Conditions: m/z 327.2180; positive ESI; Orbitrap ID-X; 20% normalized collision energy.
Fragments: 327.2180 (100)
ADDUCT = [M+H]+
NEUTRAL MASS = 326.2107
FORMULA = C19H26N4O
PRECURSOR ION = C19H27N4O+
